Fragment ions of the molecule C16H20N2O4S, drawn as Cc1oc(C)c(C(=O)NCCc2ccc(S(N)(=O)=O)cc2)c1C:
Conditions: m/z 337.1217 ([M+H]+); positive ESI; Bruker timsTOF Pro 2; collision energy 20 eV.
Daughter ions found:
strong (>30%): 337.1217 [C16H21N2O4S+] 137.0603 [C8H9O2+] 111.0807 [C7H11O+] 320.0961 [C16H18NO4S+]
medium (5-30%): 272.1287 256.1334 [C16H18NO2+] 302.0854 [C16H16NO3S+] 227.1078 [C15H15O2+] 151.0220 [C8H7OS+] 150.0382
weak (<5%): 153.0557 167.0157 [C8H7O2S+] 239.1053 168.0490 [C8H10NOS+] 135.0452 [C8H7O2+] 184.0409
